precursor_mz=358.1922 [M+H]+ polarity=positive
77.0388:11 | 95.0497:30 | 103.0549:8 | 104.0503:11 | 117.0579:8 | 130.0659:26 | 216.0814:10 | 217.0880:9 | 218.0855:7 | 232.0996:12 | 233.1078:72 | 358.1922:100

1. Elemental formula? C23H23N3O
2. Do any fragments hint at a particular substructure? 77.0388 = phenyl
3. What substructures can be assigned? amide, benzene ring, pyrazole
4. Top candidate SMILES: CN(Cc1cn(-c2ccccc2)nc1-c1ccccc1)C(=O)C1=CCCC1
5. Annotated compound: N-[(1,3-diphenyl-1H-pyrazol-4-yl)methyl]-N-methylcyclopent-1-ene-1-carboxamide
6. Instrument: Bruker timsTOF Pro 2
7. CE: 20/40/60 eV combined
8. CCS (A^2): 195.1
